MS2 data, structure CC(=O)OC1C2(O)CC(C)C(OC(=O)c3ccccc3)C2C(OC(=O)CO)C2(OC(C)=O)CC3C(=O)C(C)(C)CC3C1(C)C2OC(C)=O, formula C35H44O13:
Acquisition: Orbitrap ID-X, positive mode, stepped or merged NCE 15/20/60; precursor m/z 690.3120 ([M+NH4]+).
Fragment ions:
95.0490;11 <C6H7O+> | 95.0853;11 <C7H11+> | 105.0334;36 <C7H5O+> | 105.0697;10 <C8H9+> |
151.0754;11 <C9H11O2+> | 157.1011;8 <C12H13+> | 183.1168;13 | 187.1120;9 <C13H15O+> |
195.1170;12 | 197.1324;9 | 207.1171;12 | 211.1121;10 |
223.1121;8 | 267.1745;28 | 277.1591;26 | 295.1697;100 |
313.1802;45 | 337.1801;11 | 355.1907;44 | 613.2643;42 <C33H41O11+>
